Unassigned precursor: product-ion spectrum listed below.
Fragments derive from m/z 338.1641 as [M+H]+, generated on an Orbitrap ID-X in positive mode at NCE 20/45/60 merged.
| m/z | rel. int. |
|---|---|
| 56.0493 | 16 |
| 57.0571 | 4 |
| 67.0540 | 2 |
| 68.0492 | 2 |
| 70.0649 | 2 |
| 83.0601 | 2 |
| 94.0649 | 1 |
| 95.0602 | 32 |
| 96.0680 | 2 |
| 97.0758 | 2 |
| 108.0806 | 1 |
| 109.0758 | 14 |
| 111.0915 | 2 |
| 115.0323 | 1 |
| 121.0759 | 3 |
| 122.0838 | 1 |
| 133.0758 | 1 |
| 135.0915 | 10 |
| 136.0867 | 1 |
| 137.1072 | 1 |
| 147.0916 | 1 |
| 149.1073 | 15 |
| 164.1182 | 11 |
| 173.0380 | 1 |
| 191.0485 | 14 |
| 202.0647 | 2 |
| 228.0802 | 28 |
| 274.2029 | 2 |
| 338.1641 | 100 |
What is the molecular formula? C15H23N5O2S. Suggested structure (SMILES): CCn1cc(S(=O)(=O)N2CCCC(c3ccn(C)n3)C2)nc1C.
